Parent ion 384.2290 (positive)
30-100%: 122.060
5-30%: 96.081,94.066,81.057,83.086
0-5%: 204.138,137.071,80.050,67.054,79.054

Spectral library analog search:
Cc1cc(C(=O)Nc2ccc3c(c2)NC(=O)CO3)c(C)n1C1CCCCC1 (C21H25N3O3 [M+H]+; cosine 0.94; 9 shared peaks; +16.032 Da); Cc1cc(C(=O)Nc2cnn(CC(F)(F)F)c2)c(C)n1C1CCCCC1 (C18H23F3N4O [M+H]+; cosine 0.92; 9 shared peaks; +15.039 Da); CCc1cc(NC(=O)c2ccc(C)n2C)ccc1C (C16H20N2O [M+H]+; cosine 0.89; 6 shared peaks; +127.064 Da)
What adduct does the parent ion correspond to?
[M+H]+
Molecule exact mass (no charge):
383.2209
Candidate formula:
C22H29N3O3
Note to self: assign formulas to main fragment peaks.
122.060 C7H8NO+; 96.081 C6H10N+; 94.066 C6H8N+
Any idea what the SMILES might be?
COc1cc(NC(=O)c2cc(C)n(C3CCCCC3)c2C)ccc1NC(C)=O
Instrument:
Bruker timsTOF Pro 2
Collision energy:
60 eV
CCS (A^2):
208.5
